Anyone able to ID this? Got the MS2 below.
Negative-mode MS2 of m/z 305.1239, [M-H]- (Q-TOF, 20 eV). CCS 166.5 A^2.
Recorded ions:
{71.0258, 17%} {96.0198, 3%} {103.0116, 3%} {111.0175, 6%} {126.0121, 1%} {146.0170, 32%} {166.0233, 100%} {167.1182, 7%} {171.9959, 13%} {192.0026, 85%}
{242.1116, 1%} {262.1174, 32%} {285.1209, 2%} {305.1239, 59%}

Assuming [M-H]-, what neutral mass results? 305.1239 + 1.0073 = 306.1312 Da.
The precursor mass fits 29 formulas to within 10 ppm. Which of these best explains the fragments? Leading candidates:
C9H19ClN8O2 -2.5 ppm, 84%
C12H17F3N4O2 +2.7 ppm, 99%
C9H18N6O6 +7.8 ppm, 84%
Checked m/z 146.0170 again - fits C4H2F2N3O- under C12H17F3N4O2, nothing fits under C9H18N6O6.
We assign C12H17F3N4O2, which fits the MS/MS peaks best (+2.7 ppm; RDBE = 5).
Fragment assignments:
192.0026 C5HF3N3O2-, loss of C7H15N
171.9959 C5F2N3O2-, loss of C7H16FN
167.1182 C9H15N2O-, loss of C3HF3N2O
166.0233 C4H3F3N3O-, loss of C8H13NO
146.0170 C4H2F2N3O-, loss of C8H14FNO
111.0175 C2H2F3N2-, loss of C10H14N2O2
71.0258 C2H3N2O-, loss of C10H13F3N2O
Substructure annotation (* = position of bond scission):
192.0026 *C(=O)NCc1nc(C(F)(F)F)no1
167.1182 *CNC(=O)NCC1(CCC)CC1
166.0233 *NCc1nc(C(F)(F)F)no1
Final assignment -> 3-[(1-propylcyclopropyl)methyl]-1-{[3-(trifluoromethyl)-1,2,4-oxadiazol-5-yl]methyl}urea, C12H17F3N4O2, CCCC1(CNC(=O)NCc2nc(C(F)(F)F)no2)CC1
Heads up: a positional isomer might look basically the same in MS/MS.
